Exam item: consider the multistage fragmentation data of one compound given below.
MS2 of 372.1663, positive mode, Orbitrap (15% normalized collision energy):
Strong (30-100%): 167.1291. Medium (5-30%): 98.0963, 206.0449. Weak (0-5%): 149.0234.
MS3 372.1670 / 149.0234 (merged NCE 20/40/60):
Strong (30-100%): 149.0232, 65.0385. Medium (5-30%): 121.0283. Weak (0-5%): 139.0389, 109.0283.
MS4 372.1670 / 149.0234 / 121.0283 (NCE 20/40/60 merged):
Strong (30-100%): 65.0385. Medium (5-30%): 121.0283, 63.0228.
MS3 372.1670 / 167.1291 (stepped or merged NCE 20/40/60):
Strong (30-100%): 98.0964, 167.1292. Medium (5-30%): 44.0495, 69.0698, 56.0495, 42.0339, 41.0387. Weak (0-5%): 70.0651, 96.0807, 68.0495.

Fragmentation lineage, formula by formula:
C18H22N5O4+, minus C10H17N5O gives C8H5O3+, minus CO gives C7H5O2+
C18H22N5O4+, minus C10H7NO4 gives C8H15N4+
Which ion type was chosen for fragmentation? [M+H]+
Top-ranked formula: C18H21N5O4
Inferred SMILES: O=C(NCC(=O)N1CCC(Cn2ccnn2)CC1)c1ccc2c(c1)OCO2
